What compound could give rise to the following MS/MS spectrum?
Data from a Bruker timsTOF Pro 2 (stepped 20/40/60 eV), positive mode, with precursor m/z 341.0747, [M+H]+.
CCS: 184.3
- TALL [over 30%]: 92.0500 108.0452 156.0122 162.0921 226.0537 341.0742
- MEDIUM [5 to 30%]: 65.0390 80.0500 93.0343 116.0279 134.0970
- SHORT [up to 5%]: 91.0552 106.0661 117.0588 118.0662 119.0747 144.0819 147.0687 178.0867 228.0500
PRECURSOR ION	C13H17N4O3S2+
FRAGMENTS	226.0537 C10H12NO3S+, 162.0921 C10H12NO+, 156.0122 C6H6NO2S+
FORMULA	C13H16N4O3S2
SMILES	Cc1nnc(NS(=O)(=O)c2ccc(NC(=O)C(C)C)cc2)s1
